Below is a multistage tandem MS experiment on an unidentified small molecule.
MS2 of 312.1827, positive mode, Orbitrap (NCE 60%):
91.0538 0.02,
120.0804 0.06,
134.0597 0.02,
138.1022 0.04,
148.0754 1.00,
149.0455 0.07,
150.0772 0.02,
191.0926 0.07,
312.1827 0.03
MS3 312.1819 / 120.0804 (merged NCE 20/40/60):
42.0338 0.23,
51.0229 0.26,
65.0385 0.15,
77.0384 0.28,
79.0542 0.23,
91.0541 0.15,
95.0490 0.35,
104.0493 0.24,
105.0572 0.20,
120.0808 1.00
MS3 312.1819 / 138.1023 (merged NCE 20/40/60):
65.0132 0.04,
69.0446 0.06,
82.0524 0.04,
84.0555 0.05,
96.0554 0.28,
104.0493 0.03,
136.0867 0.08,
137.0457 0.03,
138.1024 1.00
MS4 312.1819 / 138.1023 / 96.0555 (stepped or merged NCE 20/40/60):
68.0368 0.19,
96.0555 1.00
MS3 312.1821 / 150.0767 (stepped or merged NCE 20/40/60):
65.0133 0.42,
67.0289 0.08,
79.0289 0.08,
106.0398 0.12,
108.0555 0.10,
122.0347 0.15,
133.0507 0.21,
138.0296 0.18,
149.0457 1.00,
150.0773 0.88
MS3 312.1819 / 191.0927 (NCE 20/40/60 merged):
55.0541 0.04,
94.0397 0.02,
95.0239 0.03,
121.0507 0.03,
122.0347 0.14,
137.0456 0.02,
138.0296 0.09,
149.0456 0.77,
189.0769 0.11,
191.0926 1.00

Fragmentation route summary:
C17H22N5O+, minus C9H12N4O gives C8H10N+
C17H22N5O+, minus C8H11N gives C9H11N4O+
- Ionized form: [M+H]+
- Formula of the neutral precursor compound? C17H21N5O
- Molecular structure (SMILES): c1(N(C)C)ccc(C(=O)Nc2cnc(N3CCCC3)nc2)cc1
- What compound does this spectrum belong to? 4-(DIMETHYLAMINO)-N-[2-(PYRROLIDIN-1-YL)PYRIMIDIN-5-YL]BENZAMIDE
